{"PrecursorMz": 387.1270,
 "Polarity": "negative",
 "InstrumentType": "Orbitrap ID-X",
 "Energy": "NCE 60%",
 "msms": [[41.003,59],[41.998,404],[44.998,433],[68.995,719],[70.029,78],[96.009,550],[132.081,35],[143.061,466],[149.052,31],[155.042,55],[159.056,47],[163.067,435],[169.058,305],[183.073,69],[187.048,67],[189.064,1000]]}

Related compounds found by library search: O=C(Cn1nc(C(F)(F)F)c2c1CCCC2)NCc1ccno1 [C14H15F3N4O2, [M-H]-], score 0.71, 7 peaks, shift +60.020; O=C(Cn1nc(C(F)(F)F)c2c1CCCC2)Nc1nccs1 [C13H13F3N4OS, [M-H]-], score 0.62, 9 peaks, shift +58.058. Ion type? [M+HCOO]-. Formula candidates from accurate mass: C14H21F3O6 (-0.7 ppm), C13H28ClN2O2PS (-2.8 ppm), C15H22F4O2S (+3.3 ppm), C15H17F3N4O2 (-4.6 ppm); 33 CHNOPSFCl formulas within 5 ppm. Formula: C15H17F3N4O2. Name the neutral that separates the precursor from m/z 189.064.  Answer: C8H10N2O4. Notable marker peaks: 41.998 = cyanate. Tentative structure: O=C(Cn1nc(C(F)(F)F)c2c1CCCC2)NCc1cc(C)no1.
